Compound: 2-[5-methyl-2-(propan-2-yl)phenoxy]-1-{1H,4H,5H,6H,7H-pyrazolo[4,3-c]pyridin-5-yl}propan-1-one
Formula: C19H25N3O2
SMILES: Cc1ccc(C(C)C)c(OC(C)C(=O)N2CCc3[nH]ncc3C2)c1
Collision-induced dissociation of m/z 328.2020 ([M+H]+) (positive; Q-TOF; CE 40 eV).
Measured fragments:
122.0719	100	C6H8N3+
124.0875	23	C6H10N3+
95.0608	19	C5H7N2+
96.0686	16	C5H8N2+
152.0950	16
107.0606	15	C6H7N2+
150.1028	15	C8H12N3+
106.0527	11	C6H6N2+
105.0705	10	C8H9+
135.0809	9	C9H11O+
149.0967	9	C10H13O+
177.1285	9	C12H17O+
121.0653	9
80.0500	6	C5H6N+
179.1061	5
178.0980	5	C9H12N3O+
109.0767	4	C6H9N2+
105.0450	4	C6H5N2+
150.0674	4	C7H8N3O+
164.0822	3	C8H10N3O+
Ion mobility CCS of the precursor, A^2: 179.4
